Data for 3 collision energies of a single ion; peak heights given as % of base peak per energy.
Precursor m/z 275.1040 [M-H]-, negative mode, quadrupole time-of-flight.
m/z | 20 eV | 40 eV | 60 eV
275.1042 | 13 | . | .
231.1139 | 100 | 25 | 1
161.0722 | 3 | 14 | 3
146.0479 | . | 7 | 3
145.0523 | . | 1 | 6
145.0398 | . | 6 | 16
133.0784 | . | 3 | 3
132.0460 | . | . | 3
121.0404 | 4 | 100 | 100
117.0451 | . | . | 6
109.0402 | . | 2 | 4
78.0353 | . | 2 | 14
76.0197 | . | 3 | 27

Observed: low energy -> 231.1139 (C13H15N2O2-) base peak; high energy -> 121.0404 (C6H5N2O-) base peak.
Molecular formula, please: C14H16N2O4. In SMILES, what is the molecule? O=C(O)c1ccc(C(=O)NC2COC3(CCC3)C2)nc1.
